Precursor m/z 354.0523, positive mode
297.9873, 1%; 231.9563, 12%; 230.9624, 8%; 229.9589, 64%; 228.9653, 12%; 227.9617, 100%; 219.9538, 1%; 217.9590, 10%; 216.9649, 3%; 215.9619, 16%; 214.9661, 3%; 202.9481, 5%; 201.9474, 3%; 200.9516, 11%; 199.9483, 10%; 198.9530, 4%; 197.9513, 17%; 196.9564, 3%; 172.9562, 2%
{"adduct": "[M+H]+", "formula": "C14H13Cl2N5O2", "smiles": "CCCCn1nnnc1CN1C(=O)c2cc(Cl)c(Cl)cc2C1=O", "instrument": "Bruker timsTOF Pro 2", "collision_energy": "40 eV", "ccs": "178.5"}
